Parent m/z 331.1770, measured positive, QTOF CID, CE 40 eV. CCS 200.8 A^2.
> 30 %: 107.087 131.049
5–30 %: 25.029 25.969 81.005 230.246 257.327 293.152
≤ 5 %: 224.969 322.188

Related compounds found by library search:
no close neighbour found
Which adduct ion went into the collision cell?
[M+H]+
Theoretical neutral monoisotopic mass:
330.1692
Determine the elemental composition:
C17H22N4O3
Determine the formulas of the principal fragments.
131.049 C9H7O+, 107.087 C8H11+
Molecular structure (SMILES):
CCc1noc(-c2ccc(CCNC(=O)N3CCOCC3)cc2)n1
